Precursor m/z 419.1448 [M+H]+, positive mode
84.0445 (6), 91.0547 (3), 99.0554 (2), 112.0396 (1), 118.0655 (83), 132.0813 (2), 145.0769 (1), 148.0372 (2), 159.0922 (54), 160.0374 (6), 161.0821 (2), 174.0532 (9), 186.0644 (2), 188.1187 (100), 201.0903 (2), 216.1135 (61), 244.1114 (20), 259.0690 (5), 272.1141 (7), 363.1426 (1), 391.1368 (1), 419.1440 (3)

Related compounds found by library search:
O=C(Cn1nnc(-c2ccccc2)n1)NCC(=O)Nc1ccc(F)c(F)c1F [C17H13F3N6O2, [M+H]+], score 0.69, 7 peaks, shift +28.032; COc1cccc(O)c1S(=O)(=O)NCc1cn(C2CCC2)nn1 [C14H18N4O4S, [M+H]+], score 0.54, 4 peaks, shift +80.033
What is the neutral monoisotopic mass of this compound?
418.1365
Formula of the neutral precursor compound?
C19H17F3N6O2
Interpreted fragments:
272.1141 C13H14N5O2+, 160.0374 C7H5F3N+, 84.0445 C4H6NO+
Functional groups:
amide; benzene ring; aryl fluoride
Deduced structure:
Cc1ccc(-c2nnn(C(C)C(=O)NCC(=O)Nc3ccc(F)c(F)c3F)n2)cc1
Which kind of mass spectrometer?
Bruker timsTOF Pro 2
Which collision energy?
stepped 20/40/60 eV
CCS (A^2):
199.4
